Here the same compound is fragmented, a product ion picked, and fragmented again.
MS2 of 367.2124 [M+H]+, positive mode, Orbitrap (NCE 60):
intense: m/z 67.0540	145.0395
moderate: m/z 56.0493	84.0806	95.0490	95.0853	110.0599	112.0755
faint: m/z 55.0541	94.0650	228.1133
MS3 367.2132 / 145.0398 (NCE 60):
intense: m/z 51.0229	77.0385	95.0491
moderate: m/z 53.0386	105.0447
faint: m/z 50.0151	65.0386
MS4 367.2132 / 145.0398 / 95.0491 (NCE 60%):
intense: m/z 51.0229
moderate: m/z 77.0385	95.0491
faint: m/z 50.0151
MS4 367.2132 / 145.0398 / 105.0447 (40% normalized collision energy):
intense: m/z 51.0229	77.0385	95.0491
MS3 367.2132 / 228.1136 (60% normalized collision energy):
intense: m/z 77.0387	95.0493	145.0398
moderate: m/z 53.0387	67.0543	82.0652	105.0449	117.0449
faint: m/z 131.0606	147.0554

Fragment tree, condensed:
C21H27N4O2+, minus C13H22N2O gives C8H5N2O+, minus C2O gives C6H5N2+
C21H27N4O2+, minus C8H13NO gives C13H14N3O+
1. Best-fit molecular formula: C21H26N4O2
2. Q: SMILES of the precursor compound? O=C(NCCC1=CCCC1)N1CCC(c2nc(-c3ccccc3)no2)CC1
